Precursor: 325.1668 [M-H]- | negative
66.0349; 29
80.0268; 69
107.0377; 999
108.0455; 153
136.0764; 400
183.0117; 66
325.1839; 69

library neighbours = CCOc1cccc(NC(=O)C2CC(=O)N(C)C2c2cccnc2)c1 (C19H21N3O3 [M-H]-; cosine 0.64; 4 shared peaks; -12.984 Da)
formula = C18H22N4O2
fragments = 136.0764 C8H10NO-; 108.0455 C6H6NO-; 107.0377 C6H5NO-; 80.0268 C5H4O-
smiles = CCOc1cccc(NC(=O)NC2CCN(c3ccccn3)C2)c1
instrument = Orbitrap ID-X, MSn scans merged into one pseudo-MS2
collision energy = merged NCE 20/30/40/60
